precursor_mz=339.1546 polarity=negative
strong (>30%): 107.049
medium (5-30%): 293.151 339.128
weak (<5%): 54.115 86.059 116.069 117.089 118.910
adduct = [M+HCOO]-
candidate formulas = C15H25ClF2O (+0.7 ppm), C13H21F3N2O2 (+3.0 ppm), C11H18N8O2 (+3.8 ppm), C15H22N2O4 (-5.3 ppm), C10H22N4O6 (+8.4 ppm); 20 CHNOPSFCl formulas within 10 ppm
formula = C15H22N2O4
fragments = 116.069 C5H10NO2-, 107.049 C7H7O-, 86.059 C4H8NO-
smiles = Cc1ccc(OCCNC(=O)N2CCOC(CO)C2)cc1
instrument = Bruker timsTOF Pro 2
collision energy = 20 eV
ccs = 183.4
